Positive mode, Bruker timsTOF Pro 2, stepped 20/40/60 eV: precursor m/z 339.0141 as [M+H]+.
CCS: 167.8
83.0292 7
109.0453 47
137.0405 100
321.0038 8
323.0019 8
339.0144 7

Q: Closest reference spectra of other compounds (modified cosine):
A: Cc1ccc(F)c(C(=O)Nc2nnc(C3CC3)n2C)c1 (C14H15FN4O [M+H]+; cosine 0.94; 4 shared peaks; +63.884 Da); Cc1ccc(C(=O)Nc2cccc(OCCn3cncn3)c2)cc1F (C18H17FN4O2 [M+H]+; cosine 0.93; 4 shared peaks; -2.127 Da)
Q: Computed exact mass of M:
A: 338.0066
Q: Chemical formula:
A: C14H12BrFN2O2
Q: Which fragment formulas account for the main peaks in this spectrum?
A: 321.0038 C14H11BrFN2O+; 137.0405 C8H6FO+; 109.0453 C7H6F+
Q: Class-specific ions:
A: 109.0453 = fluorobenzyl
Q: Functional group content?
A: amide; benzene ring; pyridine; aryl fluoride; aryl bromide
Q: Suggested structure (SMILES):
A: Cc1cc(F)ccc1C(=O)Nc1cn(C)cc(Br)c1=O
